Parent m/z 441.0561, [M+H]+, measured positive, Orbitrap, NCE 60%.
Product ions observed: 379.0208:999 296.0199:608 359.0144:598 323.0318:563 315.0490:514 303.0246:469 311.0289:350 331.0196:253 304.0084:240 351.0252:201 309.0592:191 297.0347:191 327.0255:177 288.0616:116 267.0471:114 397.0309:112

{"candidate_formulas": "C22H9FN6O2S (-0.8 ppm), C13H11F2N10O2PS (-1.0 ppm), C18H12ClF3N4O4 (-2.5 ppm), C30H10F2S (+3.9 ppm), C11H12ClF3N10O2S (-4.0 ppm); 186 CHNOPSFCl formulas within 5 ppm", "formula": "C18H12ClF3N4O4", "fragments": "397.0309 C16H9ClF3N4O3+, 379.0208 C16H7ClF3N4O2+, 359.0144 C16H6ClF2N4O2+, 351.0252 C15H7ClF3N4O+, 331.0196 C15H6ClF2N4O+, 315.0490 C15H6F3N4O+, 304.0084 C14H5ClF2N3O+, 296.0199 C13H6ClF3N3+", "class": "Quinolines and derivatives / Quinoline carboxylic acids", "name": "Delafloxacin", "smiles": "n1(-c2nc(N)c(F)cc2F)cc(C(=O)O)c(=O)c2cc(F)c(N3CC(O)C3)c(Cl)c21"}
